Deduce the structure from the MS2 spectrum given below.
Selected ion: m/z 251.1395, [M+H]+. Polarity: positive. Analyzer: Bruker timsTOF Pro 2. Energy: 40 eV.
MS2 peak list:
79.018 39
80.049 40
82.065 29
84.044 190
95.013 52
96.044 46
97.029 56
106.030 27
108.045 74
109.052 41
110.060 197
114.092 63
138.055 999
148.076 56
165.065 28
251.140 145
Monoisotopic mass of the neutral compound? 250.1317
For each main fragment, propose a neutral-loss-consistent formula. 138.055 C7H8NO2+; 114.092 C6H12NO+; 110.060 C6H8NO+; 108.045 C6H6NO+; 97.029 C5H5O2+; 96.044 C5H6NO+; 95.013 C5H3O2+; 84.044 C4H6NO+
Give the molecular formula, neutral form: C13H18N2O3
Tentative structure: CC1CN(C(=O)c2ccc(=O)n(C)c2)CC(C)O1
